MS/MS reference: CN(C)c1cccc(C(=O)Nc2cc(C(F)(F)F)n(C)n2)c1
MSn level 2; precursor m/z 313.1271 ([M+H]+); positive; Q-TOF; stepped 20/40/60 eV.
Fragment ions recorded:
295.1174 999, 313.1279 505, 120.0812 279, 106.0654 240, 148.0761 206
134.0604 199, 77.0391 135, 79.0547 105, 105.0576 85, 122.0968 74
91.0547 60, 279.0857 46
